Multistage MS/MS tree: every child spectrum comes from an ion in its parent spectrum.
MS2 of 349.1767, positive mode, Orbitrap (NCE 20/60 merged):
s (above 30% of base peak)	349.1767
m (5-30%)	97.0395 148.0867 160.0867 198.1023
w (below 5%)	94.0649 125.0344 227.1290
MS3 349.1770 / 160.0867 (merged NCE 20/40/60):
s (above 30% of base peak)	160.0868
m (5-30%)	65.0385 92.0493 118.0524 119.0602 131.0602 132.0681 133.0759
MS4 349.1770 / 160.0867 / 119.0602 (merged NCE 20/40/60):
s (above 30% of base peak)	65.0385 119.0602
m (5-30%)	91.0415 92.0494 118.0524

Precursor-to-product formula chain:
C19H21N6O+, minus C10H11N3O gives C9H10N3+, minus C2H3N gives C7H7N2+
{"adduct": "[M+H]+", "formula": "C19H20N6O", "smiles": "n1ccncc1C(=O)N1CC2CN(c3nc4ccccc4n3C)CC2C1"}
